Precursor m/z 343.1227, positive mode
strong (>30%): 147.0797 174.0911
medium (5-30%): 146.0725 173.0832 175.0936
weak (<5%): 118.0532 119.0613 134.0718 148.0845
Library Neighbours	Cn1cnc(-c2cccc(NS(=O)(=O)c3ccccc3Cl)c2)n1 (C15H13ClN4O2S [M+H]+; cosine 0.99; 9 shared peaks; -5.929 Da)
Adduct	[M+H]+
Formula	C17H18N4O2S
Fragments	173.0832 C9H9N4+, 146.0725 C8H8N3+
Smiles	Cc1ccc(C)c(S(=O)(=O)Nc2cccc(-c3ncn(C)n3)c2)c1
Instrument	Bruker timsTOF Pro 2
Collision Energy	40 eV
Ccs	186.7
